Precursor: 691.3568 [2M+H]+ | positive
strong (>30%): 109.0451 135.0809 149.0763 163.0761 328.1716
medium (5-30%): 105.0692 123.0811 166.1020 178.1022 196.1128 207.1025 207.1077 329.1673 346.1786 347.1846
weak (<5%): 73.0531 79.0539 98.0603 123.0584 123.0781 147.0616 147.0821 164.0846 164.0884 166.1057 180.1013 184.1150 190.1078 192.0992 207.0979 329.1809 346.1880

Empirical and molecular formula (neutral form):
C20H24FNO3
Report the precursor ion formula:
C40H49F2N2O6+
Best-matching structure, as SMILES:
Cc1cc(C)cc(OCC(=O)NCC(CO)Cc2ccc(F)cc2)c1
Instrument:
Bruker timsTOF Pro 2
CE:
60 eV
Collision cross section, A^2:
266.6
